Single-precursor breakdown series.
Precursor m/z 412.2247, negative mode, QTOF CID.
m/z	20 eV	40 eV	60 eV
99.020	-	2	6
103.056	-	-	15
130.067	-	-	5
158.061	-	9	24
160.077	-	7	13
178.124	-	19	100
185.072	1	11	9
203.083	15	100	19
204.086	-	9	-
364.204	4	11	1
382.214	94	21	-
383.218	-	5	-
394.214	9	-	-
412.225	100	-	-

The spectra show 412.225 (C23H30N3O4-) as the strongest signal at low energy, with 178.124 (C11H16NO-) taking its place at high energy.
{"adduct": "[M-H]-", "fragments": "382.214 C22H28N3O3-, 364.204 C22H26N3O2-, 203.083 C11H11N2O2-, 185.072 C11H9N2O-, 178.124 C11H16NO-, 160.077 C10H10NO-, 158.061 C10H8NO-, 103.056 C8H7-", "formula": "C23H31N3O4", "smiles": "NC(=O)C(CO)NC(=O)C(Cc1ccccc1)NC(=O)C12CC3CC(CC(C3)C1)C2", "name": "2-[(adamantan-1-yl)formamido]-N-[(1S)-1-carbamoyl-2-hydroxyethyl]-3-phenylpropanamide"}
